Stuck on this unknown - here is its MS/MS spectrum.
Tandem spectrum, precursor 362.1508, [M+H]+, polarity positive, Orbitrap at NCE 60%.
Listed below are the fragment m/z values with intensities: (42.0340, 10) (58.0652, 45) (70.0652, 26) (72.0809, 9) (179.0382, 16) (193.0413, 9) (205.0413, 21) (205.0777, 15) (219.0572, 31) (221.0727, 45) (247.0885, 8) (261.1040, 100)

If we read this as [M+H]+, the neutral should be 362.1508 - 1.0073 = 361.1435 Da.
Mass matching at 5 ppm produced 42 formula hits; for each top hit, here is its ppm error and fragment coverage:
C18H20FN3O4 -0.7 ppm, 100%
C12H21FN7O3P +2.1 ppm, 100%
C11H20FN9O2S -2.6 ppm, 100%
C12H24N7O2PS -4.0 ppm, 100%
C17H23F3NO2P +4.6 ppm, 100%
Parsimony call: C18H20FN3O4 (-0.7 ppm, RDBE 10) beats C12H21FN7O3P, which covers the fragments equally but needs more heteroatom kinds.
Can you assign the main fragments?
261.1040 C14H14FN2O2+, loss of C4H7NO2
221.0727 C11H10FN2O2+, loss of C7H11NO2
219.0572 C11H8FN2O2+, loss of C7H13NO2
205.0777 C11H10FN2O+, loss of C7H11NO3
205.0413 C10H6FN2O2+, loss of C8H15NO2
179.0382 C9H6FNO2+, loss of C9H15N2O2
70.0652 C4H8N+, loss of C14H13FN2O4
58.0652 C3H8N+, loss of C15H13FN2O4
42.0340 C2H4N+, loss of C16H17FN2O4
Identity: Levofloxacin, C18H20FN3O4, structure CC1COc2c(N3CCN(C)CC3)c(F)cc3c(=O)c(C(=O)O)cn1c23.
Class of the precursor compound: Quinoline carboxylic acids
